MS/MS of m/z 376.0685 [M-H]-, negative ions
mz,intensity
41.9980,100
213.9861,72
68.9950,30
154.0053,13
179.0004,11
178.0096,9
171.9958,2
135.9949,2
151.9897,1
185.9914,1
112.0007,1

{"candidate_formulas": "C15H15ClF3N3O3 (+1.0 ppm), C21H16ClN3S (+1.1 ppm), C18H17ClFN3OS (-1.9 ppm), C11H17ClN7O4P (-2.8 ppm); 70 CHNOPSFCl formulas within 5 ppm", "formula": "C15H15ClF3N3O3", "fragments": "41.9980 CNO-", "diagnostic_ions": "41.9980 = cyanate", "smiles": "CCCCN1C(=O)NC(NC(=O)c2cccc(Cl)c2)(C(F)(F)F)C1=O", "instrument": "Orbitrap ID-X", "collision_energy": "NCE 60"}
